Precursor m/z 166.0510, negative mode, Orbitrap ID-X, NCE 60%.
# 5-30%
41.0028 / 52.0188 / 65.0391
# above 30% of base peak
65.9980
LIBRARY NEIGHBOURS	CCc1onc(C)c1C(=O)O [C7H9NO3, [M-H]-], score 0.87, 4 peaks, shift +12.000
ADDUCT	[M-H]-
FORMULA	C8H9NO3
